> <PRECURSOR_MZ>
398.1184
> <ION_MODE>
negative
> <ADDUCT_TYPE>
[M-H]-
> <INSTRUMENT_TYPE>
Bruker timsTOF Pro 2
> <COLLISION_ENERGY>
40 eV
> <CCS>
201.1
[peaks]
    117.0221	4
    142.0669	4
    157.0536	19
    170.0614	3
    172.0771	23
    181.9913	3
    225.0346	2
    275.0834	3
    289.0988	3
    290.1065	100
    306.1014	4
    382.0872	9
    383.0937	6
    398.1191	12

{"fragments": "383.0937 C19H17N3O4S-, 382.0872 C19H16N3O4S-, 290.1065 C18H14N2O2-, 289.0988 C18H13N2O2-, 181.9913 C7H4NO3S-, 172.0771 C11H10NO-, 142.0669 C10H8N-, 117.0221 C7H3NO-", "formula": "C20H21N3O4S", "smiles": "c1(OC)ccc2nc(C)cc(C(=O)Nc3ccc(S(=O)(=O)N(C)C)cc3)c2c1"}
